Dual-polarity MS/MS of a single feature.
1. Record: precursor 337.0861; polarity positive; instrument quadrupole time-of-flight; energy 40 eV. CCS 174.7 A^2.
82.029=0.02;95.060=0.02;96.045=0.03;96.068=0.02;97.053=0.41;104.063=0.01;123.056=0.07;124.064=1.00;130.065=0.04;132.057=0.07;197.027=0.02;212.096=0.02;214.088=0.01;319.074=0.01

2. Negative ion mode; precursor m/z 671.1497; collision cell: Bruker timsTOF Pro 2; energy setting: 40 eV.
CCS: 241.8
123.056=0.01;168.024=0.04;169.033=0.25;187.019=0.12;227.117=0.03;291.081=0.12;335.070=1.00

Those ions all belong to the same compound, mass 336.0788 from 337.0861 as [M+H]+, 336.0785 from 671.1497 as [2M-H]-.
Elemental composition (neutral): C15H16N2O5S
Exercise: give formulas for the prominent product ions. from the [2M-H]- precursor, 335.070 C15H15N2O5S-; 291.081 C14H15N2O3S-; 169.033 C8H9O2S-
What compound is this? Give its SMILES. Cc1cc(C)c(S(=O)(=O)Nc2ccc(=O)n(C)c2)cc1C(=O)O
Exam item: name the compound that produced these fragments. 2,4-dimethyl-5-[(1-methyl-6-oxo-1,6-dihydropyridin-3-yl)sulfamoyl]benzoic acid
